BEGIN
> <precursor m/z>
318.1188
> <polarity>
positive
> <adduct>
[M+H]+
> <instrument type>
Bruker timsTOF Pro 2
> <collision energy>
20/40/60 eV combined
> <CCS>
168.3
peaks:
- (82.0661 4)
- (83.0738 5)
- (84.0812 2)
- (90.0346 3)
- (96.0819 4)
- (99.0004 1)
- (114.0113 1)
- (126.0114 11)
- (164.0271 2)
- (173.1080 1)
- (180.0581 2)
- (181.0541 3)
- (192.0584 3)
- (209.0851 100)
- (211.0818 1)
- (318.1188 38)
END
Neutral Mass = 317.1106
Precursor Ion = C14H19ClF2N3O+
Fragments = 96.0819 C6H10N+; 83.0738 C5H9N+; 82.0661 C5H8N+
Diagnostic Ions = 84.0812 = tetrahydropyridinium (piperidine type)
Formula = C14H18ClF2N3O
Rdbe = 6
Groups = amide; tertiary amine; pyridine; piperidine; aryl chloride
Smiles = O=C(NCC(F)F)C1CCCCN1Cc1ncccc1Cl
Name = (2S)-1-[(3-chloropyridin-2-yl)methyl]-N-(2,2-difluoroethyl)piperidine-2-carboxamide
